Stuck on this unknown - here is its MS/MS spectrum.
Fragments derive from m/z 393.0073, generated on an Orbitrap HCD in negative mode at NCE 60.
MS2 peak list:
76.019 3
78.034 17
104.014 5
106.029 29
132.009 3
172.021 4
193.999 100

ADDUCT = [M-H]-
FORMULA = C15H8ClF5N2O3
SMILES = O=C(Nc1ccc2c(c1)OC(F)(F)O2)Nc1ccc(Cl)c(C(F)(F)F)c1
